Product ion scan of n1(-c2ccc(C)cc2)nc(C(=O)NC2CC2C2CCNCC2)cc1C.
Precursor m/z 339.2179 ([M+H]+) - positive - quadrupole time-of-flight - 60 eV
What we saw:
DOMINANT (above 30% of base peak): 155.061 [C10H7N2+]	156.069 [C10H8N2+]	199.087 [C12H11N2O+]
INTERMEDIATE (5-30%): 103.055	124.113 [C8H14N+]	130.066	144.081	169.076 [C11H9N2+]
MINOR (below 5%): 77.039 [C6H5+]	91.055 [C7H7+]	128.050	129.058	132.081 [C9H10N+]	170.084 [C11H10N2+]	171.092 [C11H11N2+]	184.064 [C11H8N2O+]
CCS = 193.8
